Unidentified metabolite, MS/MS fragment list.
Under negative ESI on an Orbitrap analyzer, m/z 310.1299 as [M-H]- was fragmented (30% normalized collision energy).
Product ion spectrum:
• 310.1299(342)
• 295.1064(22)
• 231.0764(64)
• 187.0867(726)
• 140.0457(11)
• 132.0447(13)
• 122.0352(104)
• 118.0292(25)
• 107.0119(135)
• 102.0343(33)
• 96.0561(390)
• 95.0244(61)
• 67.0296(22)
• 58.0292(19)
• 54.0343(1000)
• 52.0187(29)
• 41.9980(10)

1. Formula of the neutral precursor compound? C16H17N5O2
2. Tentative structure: COc1ccc(-c2cc(C(=O)Nc3cnn(C)c3)n(C)n2)cc1
3. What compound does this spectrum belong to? 3-(4-methoxyphenyl)-1-methyl-N-(1-methyl-1H-pyrazol-4-yl)-1H-pyrazole-5-carboxamide
